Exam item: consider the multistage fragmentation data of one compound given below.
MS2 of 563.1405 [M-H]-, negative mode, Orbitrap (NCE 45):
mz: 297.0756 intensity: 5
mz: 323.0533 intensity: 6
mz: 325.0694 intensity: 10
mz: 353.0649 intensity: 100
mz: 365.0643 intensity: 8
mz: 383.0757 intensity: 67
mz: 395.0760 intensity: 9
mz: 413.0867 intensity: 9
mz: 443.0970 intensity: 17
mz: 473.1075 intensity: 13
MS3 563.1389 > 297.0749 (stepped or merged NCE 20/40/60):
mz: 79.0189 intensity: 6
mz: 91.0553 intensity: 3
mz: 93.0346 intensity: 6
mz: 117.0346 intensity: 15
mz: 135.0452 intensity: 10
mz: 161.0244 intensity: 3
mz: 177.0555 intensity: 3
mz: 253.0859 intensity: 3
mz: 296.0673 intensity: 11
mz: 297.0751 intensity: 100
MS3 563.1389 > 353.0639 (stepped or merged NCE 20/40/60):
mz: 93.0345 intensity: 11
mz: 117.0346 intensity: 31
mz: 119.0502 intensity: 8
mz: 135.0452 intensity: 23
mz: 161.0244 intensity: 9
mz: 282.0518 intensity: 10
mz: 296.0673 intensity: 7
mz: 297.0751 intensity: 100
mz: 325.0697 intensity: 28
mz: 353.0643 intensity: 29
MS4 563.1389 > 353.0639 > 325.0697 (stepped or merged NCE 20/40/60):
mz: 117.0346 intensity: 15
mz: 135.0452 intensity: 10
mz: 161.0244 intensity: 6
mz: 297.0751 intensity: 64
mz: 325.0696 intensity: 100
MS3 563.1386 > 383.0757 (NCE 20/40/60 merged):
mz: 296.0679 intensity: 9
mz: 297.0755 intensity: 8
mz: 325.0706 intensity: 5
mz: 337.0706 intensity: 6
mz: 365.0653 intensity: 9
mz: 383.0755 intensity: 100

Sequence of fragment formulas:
C26H27O14- -(C9H14O9)-> C17H13O5-
C26H27O14- -(C7H14O7)-> C19H13O7- -(CO)-> C18H13O6-
C26H27O14- -(C6H12O6)-> C20H15O8-
Question: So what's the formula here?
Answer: C26H28O14
Question: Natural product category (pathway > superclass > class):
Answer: Shikimates and Phenylpropanoids > Flavonoids
Question: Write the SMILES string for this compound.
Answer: O=c1cc(-c2ccc(O)cc2)oc2c(C3OCC(O)C(O)C3O)c(O)c(C3OC(CO)C(O)C(O)C3O)c(O)c12
Question: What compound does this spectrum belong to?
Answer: Schaftoside
